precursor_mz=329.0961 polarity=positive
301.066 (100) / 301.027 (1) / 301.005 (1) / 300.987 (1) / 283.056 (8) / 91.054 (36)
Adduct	[M+H]+
Formula	C17H16N2O3S
Groups	ester; benzene ring; thiophene; pyrimidine
Smiles	CCOC(=O)c1sc(C)c2c(=O)n(Cc3ccccc3)cnc12
Instrument	Orbitrap ID-X
Collision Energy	NCE 30
